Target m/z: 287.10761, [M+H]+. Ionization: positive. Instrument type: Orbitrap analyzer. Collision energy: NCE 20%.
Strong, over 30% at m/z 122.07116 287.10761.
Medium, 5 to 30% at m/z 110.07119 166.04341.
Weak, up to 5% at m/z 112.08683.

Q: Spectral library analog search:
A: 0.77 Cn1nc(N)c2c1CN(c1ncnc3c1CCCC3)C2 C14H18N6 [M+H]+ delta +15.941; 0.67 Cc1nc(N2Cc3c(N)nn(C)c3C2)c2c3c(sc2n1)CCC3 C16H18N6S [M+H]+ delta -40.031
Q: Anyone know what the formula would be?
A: C13H14N6S
Q: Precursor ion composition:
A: C13H15N6S+
Q: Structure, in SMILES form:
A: Cc1csc2ncnc(N3Cc4c(N)nn(C)c4C3)c12
